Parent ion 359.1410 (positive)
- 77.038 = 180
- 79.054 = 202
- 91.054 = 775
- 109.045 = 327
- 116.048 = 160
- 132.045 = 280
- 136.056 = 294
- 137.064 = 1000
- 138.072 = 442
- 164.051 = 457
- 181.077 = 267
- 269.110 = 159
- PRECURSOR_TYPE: [M+H]+
- Possible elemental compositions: C14H23ClN6OS (-1.5 ppm), C19H19FN2O4 (+2.3 ppm), C12H22N8OS2 (-5.8 ppm), C14H28ClO6P (+7.0 ppm); 92 CHNOPSFCl formulas within 10 ppm
- Chemical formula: C19H19FN2O4
- What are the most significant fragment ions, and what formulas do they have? 164.051 C9H7FNO+; 138.072 C8H9FN+; 137.064 C8H8FN+; 109.045 C7H6F+; 91.054 C7H7+
- Anything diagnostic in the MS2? 109.045 = fluorobenzyl, 91.054 = benzyl/tropylium, 77.038 = phenyl
- Structure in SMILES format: O=C(NC(C(=O)O)c1ccccc1)c1ccc(N2CCOCC2)c(F)c1
- Instrument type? Bruker timsTOF Pro 2
- Collision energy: 60 eV
- Collision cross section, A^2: 195.3
